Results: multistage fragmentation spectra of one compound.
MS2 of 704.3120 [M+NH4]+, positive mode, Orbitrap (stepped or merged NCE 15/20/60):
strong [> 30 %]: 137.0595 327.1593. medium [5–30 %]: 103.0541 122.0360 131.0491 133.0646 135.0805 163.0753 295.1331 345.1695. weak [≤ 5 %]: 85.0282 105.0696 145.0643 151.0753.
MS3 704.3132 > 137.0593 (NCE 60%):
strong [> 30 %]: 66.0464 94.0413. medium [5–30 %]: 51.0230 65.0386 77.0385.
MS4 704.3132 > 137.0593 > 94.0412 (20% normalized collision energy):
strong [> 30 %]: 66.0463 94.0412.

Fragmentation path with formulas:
C32H50NO16+ -(C24H41NO14)-> C8H9O2+ -(C2H3O)-> C6H6O+
{"formula": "C32H46O16", "smiles": "COc1cc(CC(COC2OC(CO)C(O)C(O)C2O)C(COC2OC(CO)C(O)C(O)C2O)Cc2ccc(O)c(OC)c2)ccc1O", "name": "Secoisolariciresinol diglucoside", "main_genus": "Linum"}
